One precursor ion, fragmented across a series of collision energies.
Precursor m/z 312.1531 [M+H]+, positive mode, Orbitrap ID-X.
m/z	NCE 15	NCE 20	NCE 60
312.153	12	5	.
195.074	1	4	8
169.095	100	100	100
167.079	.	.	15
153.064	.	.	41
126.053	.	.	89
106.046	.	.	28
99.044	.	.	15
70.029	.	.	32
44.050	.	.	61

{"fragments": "169.095 C6H12F3N2+, 167.079 C6H10F3N2+, 153.064 C5H8F3N2+, 126.053 C4H7F3N+, 106.046 C4H6F2N+, 99.044 C5H7O2+, 70.029 C3H4NO+, 44.050 C2H6N+", "formula": "C12H20F3N3O3", "smiles": "O=C(NCC1COCCO1)N1CCN(CC(F)(F)F)CC1"}
